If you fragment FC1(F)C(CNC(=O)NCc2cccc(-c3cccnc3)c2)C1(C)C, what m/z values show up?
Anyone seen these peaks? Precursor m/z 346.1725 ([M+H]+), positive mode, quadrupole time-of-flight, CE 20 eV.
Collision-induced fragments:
strong (>30%): 346.174 [C19H22F2N3O+] 326.167 [C19H21FN3O+] 211.087 [C13H11N2O+]
medium (5-30%): 306.161 [C19H20N3O+] 168.081 116.088 [C6H11FN+] 96.082 [C6H10N+]
weak (<5%): 296.176 [C18H22N3O+]
CCS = 180.1
